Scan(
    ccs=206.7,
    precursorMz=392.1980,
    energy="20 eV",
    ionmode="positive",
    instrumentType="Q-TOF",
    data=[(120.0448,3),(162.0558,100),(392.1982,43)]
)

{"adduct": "[M+H]+", "formula": "C23H25N3O3", "fragments": "162.0558 C9H8NO2+", "smiles": "COc1ccc2[nH]cc(C3CCN(C(=O)c4ccc(NC(C)=O)cc4)CC3)c2c1"}
